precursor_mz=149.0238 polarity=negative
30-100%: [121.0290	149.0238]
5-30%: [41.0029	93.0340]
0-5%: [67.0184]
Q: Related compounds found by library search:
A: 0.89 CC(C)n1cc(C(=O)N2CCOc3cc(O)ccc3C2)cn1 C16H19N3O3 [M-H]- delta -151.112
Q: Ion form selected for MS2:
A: [M-H]-
Q: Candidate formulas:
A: C3H7ClN4O (+1.6 ppm), C6H8F2S (-2.7 ppm), C8H6O3 (-4.1 ppm)
Q: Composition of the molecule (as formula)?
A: C8H6O3
Q: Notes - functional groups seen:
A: ketone; phenol; benzene ring
Q: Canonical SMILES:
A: O=C1COc2cc(O)ccc21
Q: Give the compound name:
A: 6-hydroxybenzofuran-3(2H)-one
Q: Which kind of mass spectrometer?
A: Orbitrap ID-X
Q: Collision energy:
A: merged NCE 20/45/60
